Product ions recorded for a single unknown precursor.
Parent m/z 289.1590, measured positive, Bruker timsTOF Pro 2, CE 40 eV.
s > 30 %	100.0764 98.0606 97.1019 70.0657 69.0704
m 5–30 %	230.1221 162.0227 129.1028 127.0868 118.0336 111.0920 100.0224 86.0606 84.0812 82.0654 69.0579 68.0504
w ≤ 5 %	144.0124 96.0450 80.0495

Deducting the [M+H]+ adduct from the precursor gives 289.1590 - 1.0073 = 288.1517 Da.
Within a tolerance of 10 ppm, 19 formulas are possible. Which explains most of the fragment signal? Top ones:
C11H18F2N6O +2.5 ppm, 95%
C9H23F2N4O2P -3.3 ppm, 64%
C13H24N2O3S +3.3 ppm, 100%
C10H20N6O4 -10.0 ppm, 88%
m/z 100.0224 -> C4H6NS+ (from C13H24N2O3S); no match within C11H18F2N6O.
Going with C13H24N2O3S here - most fragments fit it, +3.3 ppm off, RDBE 3.
Reading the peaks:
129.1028 C6H13N2O+, loss of C7H12O2S
111.0920 C6H11N2+, loss of C7H14O3S
100.0764 C5H10NO+, loss of C8H15NO2S
100.0224 C4H6NS+, loss of C9H19NO3
98.0606 C5H8NO+, loss of C8H17NO2S
97.1019 C7H13+, loss of C6H12N2O3S
70.0657 C4H8N+, loss of C9H17NO3S; pyrrolinium (proline/pyrrolidine immonium)
69.0704 C5H9+, loss of C8H16N2O3S
68.0504 C4H6N+, loss of C9H19NO3S
ID: O=S(=O)(CCC1CCCC1)N1CCC(C(=O)NC)C1  FORMULA: C13H24N2O3S
